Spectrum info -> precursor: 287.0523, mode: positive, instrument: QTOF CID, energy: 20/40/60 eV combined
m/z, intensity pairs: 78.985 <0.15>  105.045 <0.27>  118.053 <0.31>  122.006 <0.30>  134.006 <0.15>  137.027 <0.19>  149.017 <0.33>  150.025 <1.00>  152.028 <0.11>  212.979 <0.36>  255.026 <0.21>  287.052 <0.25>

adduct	[M+H]+
formula	C11H14N2O3S2
fragments	212.979 C7H5N2O2S2+, 150.025 C7H6N2S+, 149.017 C7H5N2S+
smiles	COC(C)CS(=O)(=O)Nc1nsc2ccccc12
